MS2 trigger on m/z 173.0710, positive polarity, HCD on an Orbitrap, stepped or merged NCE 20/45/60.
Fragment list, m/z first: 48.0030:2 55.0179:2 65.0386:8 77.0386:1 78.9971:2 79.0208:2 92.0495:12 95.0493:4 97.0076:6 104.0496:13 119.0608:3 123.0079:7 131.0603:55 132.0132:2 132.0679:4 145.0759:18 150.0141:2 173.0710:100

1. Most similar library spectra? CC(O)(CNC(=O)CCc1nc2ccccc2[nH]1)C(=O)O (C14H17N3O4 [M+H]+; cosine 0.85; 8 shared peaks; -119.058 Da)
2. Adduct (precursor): [M+H-H2O]+
3. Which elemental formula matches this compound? C10H10N2O2
4. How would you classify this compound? Benzimidazoles
5. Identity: Procodazole
6. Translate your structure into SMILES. O=C(O)CCc1nc2ccccc2[nH]1
